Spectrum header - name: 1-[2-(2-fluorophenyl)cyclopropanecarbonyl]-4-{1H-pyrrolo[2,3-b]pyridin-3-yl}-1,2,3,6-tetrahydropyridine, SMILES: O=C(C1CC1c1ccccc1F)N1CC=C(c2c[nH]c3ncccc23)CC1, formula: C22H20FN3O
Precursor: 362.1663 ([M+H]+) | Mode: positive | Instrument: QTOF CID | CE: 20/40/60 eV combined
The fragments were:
m/z|Rel. Int.|assignment
135.0604|9|C9H8F+
145.0453|11|C10H6F+
145.0761|8|C9H9N2+
156.0683|17|C10H8N2+
171.0924|56|
183.0912|8|C12H11N2+
200.1185|6|C12H14N3+
362.1663|100|C22H21FN3O+
CCS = 193.2
